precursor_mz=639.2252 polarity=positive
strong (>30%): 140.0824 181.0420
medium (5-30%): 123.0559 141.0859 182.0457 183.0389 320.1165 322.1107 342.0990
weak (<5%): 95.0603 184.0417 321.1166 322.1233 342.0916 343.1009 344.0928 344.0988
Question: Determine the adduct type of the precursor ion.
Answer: [2M+H]+
Question: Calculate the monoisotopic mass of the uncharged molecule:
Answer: 319.1088
Question: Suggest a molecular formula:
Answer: C16H18ClN3O2
Question: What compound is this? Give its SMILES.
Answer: Cc1cc(CC(=O)NC2CCCOc3cc(Cl)ccc32)n[nH]1
Question: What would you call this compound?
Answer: N-(8-chloro-2,3,4,5-tetrahydro-1-benzoxepin-5-yl)-2-(5-methyl-1H-pyrazol-3-yl)acetamide
Question: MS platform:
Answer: Bruker timsTOF Pro 2
Question: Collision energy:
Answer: 40 eV
Question: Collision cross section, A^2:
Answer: 238.8
